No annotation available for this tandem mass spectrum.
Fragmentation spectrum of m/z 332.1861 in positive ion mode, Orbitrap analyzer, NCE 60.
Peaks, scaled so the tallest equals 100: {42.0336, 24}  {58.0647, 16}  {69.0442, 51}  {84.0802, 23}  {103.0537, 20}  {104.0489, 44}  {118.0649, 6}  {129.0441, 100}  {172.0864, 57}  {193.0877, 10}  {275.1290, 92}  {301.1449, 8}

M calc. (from [M+H]+): 332.1861 - 1.0073 = 331.1788 Da
Exam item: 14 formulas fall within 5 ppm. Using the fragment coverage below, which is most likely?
C12H25N7O2S -0.7 ppm, 63%
C12H22F5N5 -2.2 ppm, 47%
C20H21N5 -2.6 ppm, 100%
C9H26FN7O3S -4.1 ppm, 49%
Assigned: C20H21N5; ppm error -2.6; rings + double bonds 13.
Product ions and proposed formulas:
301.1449 C19H17N4+, loss of methylamine (CH5N)
275.1290 C17H15N4+, loss of C3H7N
84.0802 C5H10N+, loss of C15H12N4
69.0442 C3H5N2+, loss of C17H17N3
58.0647 C3H8N+, loss of C17H14N4
42.0336 C2H4N+, loss of C18H18N4
Structural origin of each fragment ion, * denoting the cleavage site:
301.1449 *CCN(CC*)c1nnc(-c2ccccc2)c(-c2ccccc2)n1
84.0802 *CCN(C)CC*
The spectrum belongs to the C20H21N5 compound CN1CCN(c2nnc(-c3ccccc3)c(-c3ccccc3)n2)CC1.
